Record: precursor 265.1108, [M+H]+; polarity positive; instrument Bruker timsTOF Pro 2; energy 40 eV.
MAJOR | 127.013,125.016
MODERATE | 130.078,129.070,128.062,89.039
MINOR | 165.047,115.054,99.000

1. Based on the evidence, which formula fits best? C14H17ClN2O
2. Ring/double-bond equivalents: 7
3. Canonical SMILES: O=C(NC1CC1)N1CC(Cc2ccccc2Cl)C1
4. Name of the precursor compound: 3-[(2-chlorophenyl)methyl]-N-cyclopropylazetidine-1-carboxamide
